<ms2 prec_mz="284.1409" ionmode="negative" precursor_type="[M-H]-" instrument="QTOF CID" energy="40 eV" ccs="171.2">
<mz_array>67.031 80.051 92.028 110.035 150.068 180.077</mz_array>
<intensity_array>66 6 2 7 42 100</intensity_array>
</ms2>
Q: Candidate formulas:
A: C16H19N3O2 (+1.6 ppm), C10H25Cl2N5 (-1.8 ppm), C13H20FN3O3 (-2.4 ppm), C10H21F2N3O4 (-6.4 ppm); 21 CHNOPSFCl formulas within 10 ppm
Q: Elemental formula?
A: C16H19N3O2
Q: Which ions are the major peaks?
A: 180.077 C8H10N3O2-, 150.068 C7H8N3O-, 67.031 C3H3N2-
Q: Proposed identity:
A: N-(oxolan-3-yl)-N-(2-phenylethyl)-1H-pyrazole-3-carboxamide
Q: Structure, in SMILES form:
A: O=C(c1cc[nH]n1)N(CCc1ccccc1)C1CCOC1
